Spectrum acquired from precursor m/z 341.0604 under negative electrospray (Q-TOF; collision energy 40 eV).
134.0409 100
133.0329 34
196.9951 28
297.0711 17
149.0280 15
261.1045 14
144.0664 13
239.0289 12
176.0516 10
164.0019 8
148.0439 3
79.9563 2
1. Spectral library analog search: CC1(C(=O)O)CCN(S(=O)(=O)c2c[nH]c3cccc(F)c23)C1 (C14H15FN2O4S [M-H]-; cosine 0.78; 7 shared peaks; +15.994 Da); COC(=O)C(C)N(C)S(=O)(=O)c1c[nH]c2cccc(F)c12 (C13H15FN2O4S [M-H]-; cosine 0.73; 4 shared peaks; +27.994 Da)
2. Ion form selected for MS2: [M-H]-
3. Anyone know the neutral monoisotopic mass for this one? 342.0686
4. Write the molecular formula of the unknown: C14H15FN2O5S
5. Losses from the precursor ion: CO2 (carbon dioxide) to 297.0711
6. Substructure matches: carboxylic acid; sulfonamide; benzene ring; indole; morpholine; aryl fluoride
7. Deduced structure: O=C(O)CC1COCCN1S(=O)(=O)c1c[nH]c2cccc(F)c12
